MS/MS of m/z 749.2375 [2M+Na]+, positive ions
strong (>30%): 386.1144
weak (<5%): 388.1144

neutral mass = 363.1253
formula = C17H21N3O4S
fragments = 386.1144 C17H21N3NaO4S+
instrument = Bruker timsTOF Pro 2
collision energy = 40 eV
ccs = 262.4
